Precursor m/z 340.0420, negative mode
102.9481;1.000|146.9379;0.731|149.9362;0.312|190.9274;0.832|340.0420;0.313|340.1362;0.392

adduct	[M+Cl]-
neutral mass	305.0722
formula	C15H15NO4S
precursor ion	C15H15ClNO4S-
instrument	Orbitrap ID-X
collision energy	NCE 15/20/60 merged
